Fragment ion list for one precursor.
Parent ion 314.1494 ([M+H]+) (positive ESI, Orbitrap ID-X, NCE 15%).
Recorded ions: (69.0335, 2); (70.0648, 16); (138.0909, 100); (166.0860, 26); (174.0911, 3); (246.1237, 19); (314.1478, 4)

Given [M+H]+, one obtains M = 314.1494 - 1.0073 = 313.1421 Da.
Of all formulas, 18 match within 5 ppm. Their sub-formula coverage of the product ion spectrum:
C12H20ClN7O +1.1 ppm, 100%
C11H20N7O2P +1.6 ppm, 100%
C17H19N3O3 -1.7 ppm, 100%
C8H21FN7O3P -2.0 ppm, 100%
C10H16FN9O2 +3.3 ppm, 100%
Candidate C17H19N3O3 preferred (-1.7 ppm, RDBE 10); candidates such as C12H20ClN7O achieve the same coverage only with more heteroatom kinds.
Given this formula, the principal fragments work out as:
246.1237 C13H16N3O2+, loss of C4H4O
138.0909 C8H12NO+, loss of C9H8N2O2
70.0648 C4H8N+, loss of C13H12N2O3; pyrrolinium (proline/pyrrolidine immonium)
Likely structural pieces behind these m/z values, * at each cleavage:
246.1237 *N1CCCC1c1nc(-c2ccc(OC)cc2)no1
138.0909 *C1CCCN1C(=O)C1CC1
70.0648 *C1CCCN1*
Conclusion: 5-(1-CYCLOPROPANECARBONYLPYRROLIDIN-2-YL)-3-(4-METHOXYPHENYL)-1,2,4-OXADIAZOLE, C17H19N3O3, COc1ccc(-c2noc(C3CCCN3C(=O)C3CC3)n2)cc1.
